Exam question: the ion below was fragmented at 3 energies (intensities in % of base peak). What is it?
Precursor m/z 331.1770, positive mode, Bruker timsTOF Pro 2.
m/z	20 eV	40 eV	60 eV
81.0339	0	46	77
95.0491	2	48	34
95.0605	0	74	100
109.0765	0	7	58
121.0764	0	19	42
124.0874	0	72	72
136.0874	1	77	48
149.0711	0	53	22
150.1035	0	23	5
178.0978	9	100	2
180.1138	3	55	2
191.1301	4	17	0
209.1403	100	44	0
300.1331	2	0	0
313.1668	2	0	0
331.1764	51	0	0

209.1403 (C10H17N4O+) is most intense at low collision energy but is overtaken by 95.0605 (C5H7N2+) at high collision energy.
1. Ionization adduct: [M+H]+
2. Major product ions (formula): 209.1403 C10H17N4O+; 191.1301 C10H15N4+; 180.1138 C9H14N3O+; 178.0978 C9H12N3O+; 150.1035 C8H12N3+; 149.0711 C8H9N2O+; 136.0874 C7H10N3+; 124.0874 C6H10N3+
3. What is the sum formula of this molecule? C17H22N4O3
4. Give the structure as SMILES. CNC(=O)C1CN(C(=O)CCc2ccoc2)CC1c1cnn(C)c1
